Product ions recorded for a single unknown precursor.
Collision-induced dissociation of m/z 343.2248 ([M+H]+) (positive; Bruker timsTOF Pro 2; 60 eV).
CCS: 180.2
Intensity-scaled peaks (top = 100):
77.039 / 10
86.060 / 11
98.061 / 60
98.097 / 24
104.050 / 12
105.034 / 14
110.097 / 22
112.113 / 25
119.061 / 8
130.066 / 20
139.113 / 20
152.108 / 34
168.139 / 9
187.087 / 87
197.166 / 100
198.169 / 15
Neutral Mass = 342.2168
Precursor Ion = C18H27N6O+
Fragments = 197.166 C11H21N2O+, 152.108 C9H14NO+, 139.113 C9H15O+, 112.113 C7H14N+, 110.097 C7H12N+, 105.034 C7H5O+, 98.097 C6H12N+, 98.061 C5H8NO+
Diagnostic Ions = 77.039 = phenyl
Formula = C18H26N6O
Rdbe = 9
Groups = amide; primary amine; benzene ring; pyrrolidine
Name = 1-[(3R,4S)-3-(aminomethyl)-3,4-dimethylpyrrolidin-1-yl]-4-(5-phenyl-2H-1,2,3,4-tetrazol-2-yl)butan-1-one
Smiles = CC1CN(C(=O)CCCn2nnc(-c3ccccc3)n2)CC1(C)CN
